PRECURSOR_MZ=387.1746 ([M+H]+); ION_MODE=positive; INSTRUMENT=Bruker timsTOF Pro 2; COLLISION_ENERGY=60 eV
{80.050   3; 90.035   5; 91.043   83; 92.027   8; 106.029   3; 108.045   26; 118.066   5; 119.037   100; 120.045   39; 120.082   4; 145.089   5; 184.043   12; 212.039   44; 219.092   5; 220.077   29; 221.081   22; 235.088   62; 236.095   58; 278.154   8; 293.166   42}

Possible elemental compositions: C15H32Cl2N4OS (-0.2 ppm), C21H26N2O3S (+2.4 ppm), C11H24F2N8O3S (+3.4 ppm), C15H28F2N2O5S (-3.6 ppm), C18H36Cl2S2 (+9.8 ppm); 100 CHNOPSFCl formulas within 10 ppm. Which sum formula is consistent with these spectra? C21H26N2O3S. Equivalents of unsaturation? 10. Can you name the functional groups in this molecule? amide, aniline nitrogen, sulfonamide, benzene ring. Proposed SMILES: CCS(=O)(=O)Nc1cccc(C(=O)N2CC(C(C)(C)C)c3ccccc32)c1.
